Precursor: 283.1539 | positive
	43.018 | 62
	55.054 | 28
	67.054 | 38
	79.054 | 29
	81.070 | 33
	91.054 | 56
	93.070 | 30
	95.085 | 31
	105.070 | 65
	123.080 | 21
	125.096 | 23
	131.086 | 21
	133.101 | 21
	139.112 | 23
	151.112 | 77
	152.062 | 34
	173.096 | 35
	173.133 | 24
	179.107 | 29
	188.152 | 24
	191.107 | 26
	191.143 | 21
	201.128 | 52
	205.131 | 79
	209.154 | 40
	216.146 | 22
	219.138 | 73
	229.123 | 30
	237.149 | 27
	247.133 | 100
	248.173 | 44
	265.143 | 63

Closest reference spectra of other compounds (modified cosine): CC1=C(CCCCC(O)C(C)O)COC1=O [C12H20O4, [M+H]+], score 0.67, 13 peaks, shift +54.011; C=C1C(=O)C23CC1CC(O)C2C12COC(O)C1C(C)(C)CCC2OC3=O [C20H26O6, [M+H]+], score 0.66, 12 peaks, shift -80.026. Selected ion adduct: [M+H]+. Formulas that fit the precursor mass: C15H22O5 (-0.4 ppm), C11H18F4N4 (-0.5 ppm), C8H22N6O3S (-2.8 ppm), C9H23N4O4P (+3.3 ppm); 10 CHNOPSFCl formulas within 5 ppm. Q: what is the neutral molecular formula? C15H22O5. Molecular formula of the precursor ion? C15H23O5+. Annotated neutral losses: H2O (water) to 265.143, H4O2 (two waters) to 247.133. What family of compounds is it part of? Terpene lactones. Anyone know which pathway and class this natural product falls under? Terpenoids / Sesquiterpenoids / Arteminisin. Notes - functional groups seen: lactone. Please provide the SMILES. CC1CCC2C(C)C(=O)OC3OC4(C)CCC1C32OO4. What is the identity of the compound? artemisinin. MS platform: Orbitrap ID-X, MSn scans merged into one pseudo-MS2. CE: NCE 15/20/40/60 merged.
